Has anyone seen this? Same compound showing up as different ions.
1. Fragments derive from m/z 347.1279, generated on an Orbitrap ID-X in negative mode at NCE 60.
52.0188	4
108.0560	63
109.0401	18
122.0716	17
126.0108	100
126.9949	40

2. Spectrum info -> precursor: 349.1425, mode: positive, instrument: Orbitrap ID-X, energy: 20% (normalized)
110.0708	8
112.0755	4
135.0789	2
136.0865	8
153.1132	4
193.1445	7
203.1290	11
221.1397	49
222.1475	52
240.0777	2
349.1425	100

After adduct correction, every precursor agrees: 348.1352 from 347.1279 as [M-H]-, 348.1352 from 349.1425 as [M+H]+.
1. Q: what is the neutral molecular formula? C17H21ClN4O2
2. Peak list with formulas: from the [M-H]- precursor, 108.0560 C5H6N3-; 52.0188 C3H2N-
3. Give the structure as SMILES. Cc1ccc(NCCNC(=O)C(C)(C)Oc2ccc(Cl)cc2)nn1
